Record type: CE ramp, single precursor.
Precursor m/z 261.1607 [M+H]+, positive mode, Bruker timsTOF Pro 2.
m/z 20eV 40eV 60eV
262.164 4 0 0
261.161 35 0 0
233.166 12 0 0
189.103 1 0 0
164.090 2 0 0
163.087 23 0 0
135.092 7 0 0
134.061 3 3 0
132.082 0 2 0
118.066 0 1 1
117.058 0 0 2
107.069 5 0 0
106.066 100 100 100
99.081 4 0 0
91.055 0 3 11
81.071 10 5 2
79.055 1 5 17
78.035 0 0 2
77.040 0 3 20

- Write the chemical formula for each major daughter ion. 233.166 C14H21N2O+, 163.087 C9H11N2O+, 106.066 C7H8N+, 91.055 C7H7+, 79.055 C6H7+, 77.040 C6H5+
- Chemical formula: C15H20N2O2
- Compound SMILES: CC1CC(N2CC(=O)Nc3ccccc3C2)CCO1
